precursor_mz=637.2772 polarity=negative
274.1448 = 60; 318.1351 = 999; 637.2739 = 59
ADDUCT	[2M-H]-
NEUTRAL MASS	319.1420
FORMULA	C17H21NO5
RDBE	8
SMILES	COc1cc(CNC(=O)C2CC23CCOCC3)ccc1C(=O)O
INSTRUMENT	Bruker timsTOF Pro 2
COLLISION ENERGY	20 eV
CCS	252.4
